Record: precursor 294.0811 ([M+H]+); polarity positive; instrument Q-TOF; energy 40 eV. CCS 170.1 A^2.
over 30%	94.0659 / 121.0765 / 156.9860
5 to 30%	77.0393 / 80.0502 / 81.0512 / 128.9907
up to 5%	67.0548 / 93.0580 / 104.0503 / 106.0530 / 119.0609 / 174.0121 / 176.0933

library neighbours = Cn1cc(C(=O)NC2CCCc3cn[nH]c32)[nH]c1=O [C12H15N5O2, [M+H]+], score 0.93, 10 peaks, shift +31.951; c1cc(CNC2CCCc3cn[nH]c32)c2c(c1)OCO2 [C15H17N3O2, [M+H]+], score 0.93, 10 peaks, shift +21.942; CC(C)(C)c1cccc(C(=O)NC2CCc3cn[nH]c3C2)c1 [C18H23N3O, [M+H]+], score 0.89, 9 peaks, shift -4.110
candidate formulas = C14H13ClFN3O (+2.4 ppm), C9H18F3NO2S2 (+2.5 ppm), C6H11F4N5O4 (-3.0 ppm); 42 CHNOPSFCl formulas within 10 ppm
formula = C14H13ClFN3O
fragments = 156.9860 C7H3ClFO+; 128.9907 C6H3ClF+; 121.0765 C7H9N2+; 106.0530 C6H6N2+
groups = amide; benzene ring; pyrazole; aryl fluoride; aryl chloride
smiles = Clc1ccc(F)cc1C(=O)NC1CCc2[nH]ncc2C1
